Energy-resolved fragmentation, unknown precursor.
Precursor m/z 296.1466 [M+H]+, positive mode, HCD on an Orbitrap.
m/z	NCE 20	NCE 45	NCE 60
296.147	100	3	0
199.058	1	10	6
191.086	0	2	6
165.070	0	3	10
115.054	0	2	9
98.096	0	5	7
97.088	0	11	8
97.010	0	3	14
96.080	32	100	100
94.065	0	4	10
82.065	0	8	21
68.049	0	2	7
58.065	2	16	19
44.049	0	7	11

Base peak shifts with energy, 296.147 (C19H22NS+) first, then 96.080 (C6H10N+) at the top of the ramp.
Question: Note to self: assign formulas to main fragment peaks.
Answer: 165.070 C13H9+, 97.088 C6H11N+, 97.010 C5H5S+, 96.080 C6H10N+, 82.065 C5H8N+, 58.065 C3H8N+, 44.049 C2H6N+
Question: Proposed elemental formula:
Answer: C19H21NS
Question: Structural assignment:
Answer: CN1CCC(=C2c3ccccc3CCc3sccc32)CC1
Question: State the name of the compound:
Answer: Pizotifen
